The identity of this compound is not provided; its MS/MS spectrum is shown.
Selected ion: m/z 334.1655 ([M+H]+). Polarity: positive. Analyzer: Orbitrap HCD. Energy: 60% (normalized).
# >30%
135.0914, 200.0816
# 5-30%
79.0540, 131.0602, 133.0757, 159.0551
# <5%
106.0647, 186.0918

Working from [M+H]+: M = 334.1655 - 1.0073 = 333.1582 Da.
5 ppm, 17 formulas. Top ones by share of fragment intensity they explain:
C11H23N7O3S -0.3 ppm, 35%
C14H19F4N5 +1.7 ppm, 39%
C19H19N5O -2.2 ppm, 98%
C11H21ClFN9 -3.1 ppm, 96%
C12H24N5O4P +4.9 ppm, 37%
Coverage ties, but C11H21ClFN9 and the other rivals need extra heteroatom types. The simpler C19H19N5O is right (-2.2 ppm; RDBE 13).
Consistent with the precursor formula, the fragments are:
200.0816 C11H10N3O+, loss of C8H10N2
159.0551 C9H7N2O+, loss of C10H13N3
135.0914 C8H11N2+, loss of C11H9N3O
133.0757 C8H9N2+, loss of C11H11N3O
131.0602 C8H7N2+, loss of C11H13N3O
79.0540 C6H7+, loss of C13H13N5O
Observed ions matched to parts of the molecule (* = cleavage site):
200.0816 *C(=O)Nc1cc(C)nn1-c1ccccc1
159.0551 *C(=O)c1ncnc2c1CCCC2
135.0914 *c1ncnc2c1CCCC2
133.0757 *c1ncnc2c1CCCC2
The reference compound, c1cccc(-n2nc(C)cc2NC(=O)c2ncnc3c2CCCC3)c1, has the formula C19H19N5O.
